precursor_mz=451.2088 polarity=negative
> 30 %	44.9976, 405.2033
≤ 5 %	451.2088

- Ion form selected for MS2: [M+HCOO]-
- Candidate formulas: C14H30N8O4S (-1.2 ppm), C22H26N6O2 (-2.8 ppm), C20H25F3N6 (+3.2 ppm), C16H31ClF4N4O (-4.1 ppm), C12H29F3N8O2S (+4.8 ppm); 46 CHNOPSFCl formulas within 5 ppm
- Elemental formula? C22H26N6O2
- Annotate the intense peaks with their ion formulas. 405.2033 C22H25N6O2-
- Structure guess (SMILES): CC(C)OCCCNC(=O)CCc1nnc2c3cc(-c4ccccc4)nn3ccn12
- So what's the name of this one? N-(3-isopropoxypropyl)-3-(9-phenylpyrazolo[1,5-a][1,2,4]triazolo[3,4-c]pyrazin-3-yl)propanamide
- Instrument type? Orbitrap ID-X
- Energy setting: 15% (normalized)
